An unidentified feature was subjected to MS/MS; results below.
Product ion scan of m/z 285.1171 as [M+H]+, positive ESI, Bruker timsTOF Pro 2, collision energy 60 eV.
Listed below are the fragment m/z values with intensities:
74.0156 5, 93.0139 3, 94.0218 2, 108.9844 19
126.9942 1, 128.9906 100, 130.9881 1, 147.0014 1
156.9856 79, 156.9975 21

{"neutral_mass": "284.1092", "precursor_ion": "C14H19ClFN2O+", "fragments": "156.9856 C7H3ClFO+; 128.9906 C6H3ClF+; 108.9844 C6H2Cl+", "formula": "C14H18ClFN2O", "smiles": "NCCC1CCCCN1C(=O)c1cccc(F)c1Cl", "name": "2-[1-(2-chloro-3-fluorobenzoyl)piperidin-2-yl]ethan-1-amine"}
